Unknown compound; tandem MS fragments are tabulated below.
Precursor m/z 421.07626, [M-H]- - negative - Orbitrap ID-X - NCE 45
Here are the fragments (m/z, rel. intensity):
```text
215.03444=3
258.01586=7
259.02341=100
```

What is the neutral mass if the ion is [M-H]-? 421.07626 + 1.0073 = 422.0835 Da.
139 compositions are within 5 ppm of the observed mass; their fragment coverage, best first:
C20H19FO7S 0.0 ppm, 100%
C12H15FN6O10 +0.4 ppm, 100%
C18H21F3O4S2 +0.5 ppm, 100%
C19H18O11 -3.3 ppm, 100%
Fragment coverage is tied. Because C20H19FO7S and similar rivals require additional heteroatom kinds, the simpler C19H18O11 is chosen (-3.3 ppm; RDBE 11).
Fragments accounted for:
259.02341 C13H7O6-, loss of an anhydrohexose (C6H10O5)
258.01586 C13H6O6-, loss of C6H11O5
215.03444 C12H7O4-, loss of C7H10O7
Any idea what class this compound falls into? Organoheterocyclic compounds > Benzopyrans > 1-benzopyrans
Taken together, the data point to O=c1c2c(O)cc(OC3OC(CO)C(O)C(O)C3O)cc2oc2c(O)ccc(O)c12 (C19H18O11).
